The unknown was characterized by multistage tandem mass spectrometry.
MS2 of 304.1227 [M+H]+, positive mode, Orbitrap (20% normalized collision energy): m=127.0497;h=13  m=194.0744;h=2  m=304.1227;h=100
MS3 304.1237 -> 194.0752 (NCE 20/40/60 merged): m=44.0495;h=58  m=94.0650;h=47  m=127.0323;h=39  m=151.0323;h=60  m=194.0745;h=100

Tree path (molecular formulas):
C14H18N5OS+ -(C5H6N2O)-> C9H12N3S+
Proposed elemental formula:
C14H17N5OS
Record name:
2-[5-(1-methyl-1H-imidazole-4-carbonyl)-octahydropyrrolo[3,4-c]pyrrol-2-yl]-1,3-thiazole
Enter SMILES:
Cn1cnc(C(=O)N2CC3CN(c4nccs4)CC3C2)c1
